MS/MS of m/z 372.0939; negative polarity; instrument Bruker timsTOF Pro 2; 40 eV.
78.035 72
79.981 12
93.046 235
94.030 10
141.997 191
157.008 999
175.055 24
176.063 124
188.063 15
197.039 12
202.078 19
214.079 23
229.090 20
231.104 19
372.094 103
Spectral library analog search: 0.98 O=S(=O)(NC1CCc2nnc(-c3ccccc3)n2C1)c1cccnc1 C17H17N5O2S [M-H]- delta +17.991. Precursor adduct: [M-H]-. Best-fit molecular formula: C17H16FN5O2S. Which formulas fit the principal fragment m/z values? 176.063 C9H7FN3-, 157.008 C5H5N2O2S-, 141.997 C5H4NO2S-. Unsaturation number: 12. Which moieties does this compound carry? sulfonamide; benzene ring; pyridine; aryl fluoride. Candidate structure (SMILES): O=S(=O)(NC1CCc2nnc(-c3ccc(F)cc3)n2C1)c1cccnc1.
